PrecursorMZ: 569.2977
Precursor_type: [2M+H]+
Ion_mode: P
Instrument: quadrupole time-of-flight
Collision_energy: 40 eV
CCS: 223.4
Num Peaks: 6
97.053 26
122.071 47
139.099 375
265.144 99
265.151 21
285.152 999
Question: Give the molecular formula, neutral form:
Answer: C13H18F2N4O
Question: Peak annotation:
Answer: 285.152 C13H19F2N4O+, 122.071 C6H8N3+
Question: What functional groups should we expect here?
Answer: amide
Question: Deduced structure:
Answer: O=C(NCc1nncn1C1CC1)C1CCCC(F)(F)C1
